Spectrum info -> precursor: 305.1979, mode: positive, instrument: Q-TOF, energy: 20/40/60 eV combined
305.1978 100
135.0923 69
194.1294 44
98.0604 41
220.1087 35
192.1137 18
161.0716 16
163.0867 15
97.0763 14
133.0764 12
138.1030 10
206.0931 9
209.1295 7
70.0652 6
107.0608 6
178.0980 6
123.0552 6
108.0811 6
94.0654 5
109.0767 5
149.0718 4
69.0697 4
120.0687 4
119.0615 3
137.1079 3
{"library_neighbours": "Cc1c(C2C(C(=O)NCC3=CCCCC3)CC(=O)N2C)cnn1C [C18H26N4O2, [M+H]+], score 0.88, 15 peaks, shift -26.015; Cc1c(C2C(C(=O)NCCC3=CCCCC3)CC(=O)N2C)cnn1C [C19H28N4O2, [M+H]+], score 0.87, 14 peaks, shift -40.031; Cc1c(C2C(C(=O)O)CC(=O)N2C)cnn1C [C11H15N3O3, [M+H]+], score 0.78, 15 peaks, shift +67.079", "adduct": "[M+H]+", "neutral_mass": "304.1899", "formula": "C16H24N4O2", "fragments": "194.1294 C10H16N3O+; 135.0923 C8H11N2+; 98.0604 C5H8NO+", "groups": "amide, lactam, pyrazole, prenyl", "smiles": "CC(C)=CCNC(=O)C1CC(=O)N(C)C1c1cnn(C)c1C"}
